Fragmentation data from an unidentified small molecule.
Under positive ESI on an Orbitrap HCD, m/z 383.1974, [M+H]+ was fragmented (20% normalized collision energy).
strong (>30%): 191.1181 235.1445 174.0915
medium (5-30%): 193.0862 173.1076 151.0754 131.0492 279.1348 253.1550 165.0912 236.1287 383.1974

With [M+H]+ as the ion type, we get M = 383.1974 - 1.0073 = 382.1901.
34 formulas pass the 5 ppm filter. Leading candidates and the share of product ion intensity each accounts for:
C19H27FN2O5 -0.7 ppm, 100%
C22H26N2O4 +2.3 ppm, 100%
C16H27N6O3P +5.0 ppm, 97%
Candidate C22H26N2O4 preferred (+2.3 ppm, RDBE 11); candidates such as C19H27FN2O5 achieve the same coverage only with more heteroatom kinds.
Diagnostic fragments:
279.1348 C14H19N2O4+, loss of C8H8
253.1550 C13H21N2O3+, loss of C9H6O
235.1445 C13H19N2O2+, loss of C9H8O2
193.0862 C11H13O3+, loss of C11H14N2O
191.1181 C11H15N2O+, loss of C11H12O3
174.0915 C11H12NO+, loss of C11H15NO3
173.1076 C11H13N2+, loss of C11H14O4
151.0754 C9H11O2+, loss of C13H16N2O2
131.0492 C9H7O+, loss of C13H20N2O3
Compound: c1ccccc1C1CC(=O)NCCN1C(=O)CCc1cccc(OC)c1OC; Formula: C22H26N2O4
